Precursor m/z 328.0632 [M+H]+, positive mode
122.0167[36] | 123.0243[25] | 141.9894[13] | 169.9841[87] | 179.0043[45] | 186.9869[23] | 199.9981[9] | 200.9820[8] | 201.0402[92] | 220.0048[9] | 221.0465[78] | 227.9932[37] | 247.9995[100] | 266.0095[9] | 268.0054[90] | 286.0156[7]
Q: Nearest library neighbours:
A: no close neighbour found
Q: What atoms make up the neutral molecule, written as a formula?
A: C12H13F4NO3S
Q: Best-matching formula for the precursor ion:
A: C12H14F4NO3S+
Q: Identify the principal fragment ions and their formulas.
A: 268.0054 C9H6F4NO2S+, 123.0243 C7H4FO+, 122.0167 C7H3FO+
Q: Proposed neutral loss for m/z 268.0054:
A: C3H8O
Q: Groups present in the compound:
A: amide; sulfone; benzene ring; trifluoromethyl; aryl fluoride
Q: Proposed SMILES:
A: CC(C)S(=O)(=O)c1ccc(F)c(C(=O)NCC(F)(F)F)c1
Q: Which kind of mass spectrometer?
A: Bruker timsTOF Pro 2
Q: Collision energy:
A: 40 eV
Q: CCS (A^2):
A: 169.6
